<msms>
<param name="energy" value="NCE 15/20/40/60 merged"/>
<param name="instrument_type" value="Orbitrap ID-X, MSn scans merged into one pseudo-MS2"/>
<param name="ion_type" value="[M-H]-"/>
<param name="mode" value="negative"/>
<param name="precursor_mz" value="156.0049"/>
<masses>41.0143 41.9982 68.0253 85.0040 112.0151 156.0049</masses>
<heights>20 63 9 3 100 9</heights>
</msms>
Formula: C4H3N3O4
Fragments: 112.0151 C3H2N3O2-, 68.0253 C2H2N3-, 41.9982 CNO-
Rdbe: 5
Groups: carboxylic acid
Smiles: O=c1nc(C(=O)O)[nH]c(=O)[nH]1
Name: Oxonic Acid
